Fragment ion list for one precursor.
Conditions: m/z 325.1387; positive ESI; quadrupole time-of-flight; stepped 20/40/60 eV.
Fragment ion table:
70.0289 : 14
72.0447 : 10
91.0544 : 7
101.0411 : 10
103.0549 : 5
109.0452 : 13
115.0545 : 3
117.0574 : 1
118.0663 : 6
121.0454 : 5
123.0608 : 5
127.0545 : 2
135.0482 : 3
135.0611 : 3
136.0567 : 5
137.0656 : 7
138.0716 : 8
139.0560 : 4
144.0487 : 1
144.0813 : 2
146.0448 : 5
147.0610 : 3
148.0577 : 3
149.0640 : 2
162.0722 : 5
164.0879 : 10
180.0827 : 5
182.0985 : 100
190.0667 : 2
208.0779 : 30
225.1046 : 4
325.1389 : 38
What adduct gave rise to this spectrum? [M+H]+
So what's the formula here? C16H21FN2O2S
Identify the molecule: 2-(2-fluorophenyl)-N-(thian-4-yl)morpholine-4-carboxamide
Structure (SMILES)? O=C(NC1CCSCC1)N1CCOC(c2ccccc2F)C1
